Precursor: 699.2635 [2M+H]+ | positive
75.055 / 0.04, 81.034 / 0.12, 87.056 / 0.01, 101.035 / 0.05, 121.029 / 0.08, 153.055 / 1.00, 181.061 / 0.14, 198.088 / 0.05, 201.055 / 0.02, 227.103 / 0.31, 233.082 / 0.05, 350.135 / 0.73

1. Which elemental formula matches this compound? C16H19N3O6
2. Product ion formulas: 350.135 C16H20N3O6+, 227.103 C10H15N2O4+, 153.055 C8H9O3+
3. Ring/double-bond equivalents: 9
4. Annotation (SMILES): COC(=O)c1cc(CNC(=O)CNC(=O)NCc2ccco2)oc1C
5. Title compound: methyl 5-{[2-({[(furan-2-yl)methyl]carbamoyl}amino)acetamido]methyl}-2-methylfuran-3-carboxylate
6. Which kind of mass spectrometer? Bruker timsTOF Pro 2
7. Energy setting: stepped 20/40/60 eV
8. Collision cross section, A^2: 247.2
